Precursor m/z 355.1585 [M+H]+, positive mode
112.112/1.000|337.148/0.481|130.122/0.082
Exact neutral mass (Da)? 354.1510
Which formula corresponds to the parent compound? C18H24ClFN2O2
Top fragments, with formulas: 337.148 C18H23ClFN2O+, 130.122 C7H16NO+, 112.112 C7H14N+
Neutral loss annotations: H2O (water) to 337.148
Name: 3-[3-(3-chloro-4-fluorophenyl)cyclobutyl]-1-[(1-hydroxycyclopentyl)methyl]-1-methylurea
Give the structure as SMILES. CN(CC1(O)CCCC1)C(=O)NC1CC(c2ccc(F)c(Cl)c2)C1
MS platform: Orbitrap ID-X
Energy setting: NCE 20%
